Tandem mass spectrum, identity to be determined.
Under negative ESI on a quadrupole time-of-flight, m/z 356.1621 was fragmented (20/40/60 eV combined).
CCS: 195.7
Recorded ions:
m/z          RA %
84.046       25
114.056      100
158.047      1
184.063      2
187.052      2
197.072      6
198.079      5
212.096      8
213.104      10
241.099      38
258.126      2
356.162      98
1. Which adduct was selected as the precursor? [M-H]-
2. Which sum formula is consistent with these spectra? C19H23N3O4
3. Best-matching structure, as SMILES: CCCC(NC(=O)C1CCOC1)c1nc(-c2ccc3c(c2)OCO3)c[nH]1
4. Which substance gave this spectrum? N-{1-[4-(1,3-dioxaindan-5-yl)-1H-imidazol-2-yl]butyl}oxolane-3-carboxamide
